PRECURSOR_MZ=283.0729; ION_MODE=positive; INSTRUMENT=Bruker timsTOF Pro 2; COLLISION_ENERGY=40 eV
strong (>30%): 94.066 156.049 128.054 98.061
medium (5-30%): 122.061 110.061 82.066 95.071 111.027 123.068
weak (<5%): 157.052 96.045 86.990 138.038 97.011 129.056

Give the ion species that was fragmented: [M+H]+
m/z 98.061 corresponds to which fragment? C5H8NO+
Proposed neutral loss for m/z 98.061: C5H6F3NOS
Formula: C10H13F3N2O2S
Rings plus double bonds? 4
What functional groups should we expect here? amide, lactam, thioether, trifluoromethyl
Elucidated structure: CC12CCC(=O)N1C(C(=O)NCC(F)(F)F)CS2
